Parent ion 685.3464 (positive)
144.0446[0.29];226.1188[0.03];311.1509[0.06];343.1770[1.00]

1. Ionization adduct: [2M+H]+
2. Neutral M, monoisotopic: 342.1692
3. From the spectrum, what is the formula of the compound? C18H22N4O3
4. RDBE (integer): 10
5. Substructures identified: amide, methoxy, urea, benzene ring, indole, piperidine
6. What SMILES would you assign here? COCCN1C(=O)NC2CN(C(=O)c3cccc4cc[nH]c34)CCC21
7. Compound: (3aR,7aS)-5-(1H-indole-7-carbonyl)-1-(2-methoxyethyl)-octahydro-1H-imidazo[4,5-c]pyridin-2-one
8. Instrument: Bruker timsTOF Pro 2
9. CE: 40 eV
10. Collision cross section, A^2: 249.1
